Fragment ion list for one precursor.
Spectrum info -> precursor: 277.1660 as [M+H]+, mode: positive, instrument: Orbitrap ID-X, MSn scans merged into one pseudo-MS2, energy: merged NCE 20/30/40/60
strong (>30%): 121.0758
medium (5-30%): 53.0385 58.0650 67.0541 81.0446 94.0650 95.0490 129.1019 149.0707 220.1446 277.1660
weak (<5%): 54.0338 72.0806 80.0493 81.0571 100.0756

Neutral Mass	276.1586
Precursor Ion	C14H21N4O2+
Fragments	129.1019 C6H13N2O+, 121.0758 C7H9N2+, 94.0650 C6H8N+
Formula	C14H20N4O2
Rdbe	7
Groups	amide, lactam, piperazine, pyrazole
Smiles	O=C(C1CCCc2[nH]ncc21)N1CC(=O)N(C)C(C)C1
